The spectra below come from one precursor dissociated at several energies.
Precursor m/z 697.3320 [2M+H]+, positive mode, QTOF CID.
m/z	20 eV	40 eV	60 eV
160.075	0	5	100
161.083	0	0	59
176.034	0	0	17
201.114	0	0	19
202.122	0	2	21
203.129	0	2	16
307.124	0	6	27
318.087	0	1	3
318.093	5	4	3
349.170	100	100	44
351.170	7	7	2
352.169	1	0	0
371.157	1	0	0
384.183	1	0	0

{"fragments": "203.129 C11H15N4+; 201.114 C11H13N4+; 161.083 C8H9N4+", "formula": "C17H24N4O2S", "smiles": "CC(C)n1cnnc1-c1ccccc1NS(=O)(=O)CC1CCCC1"}
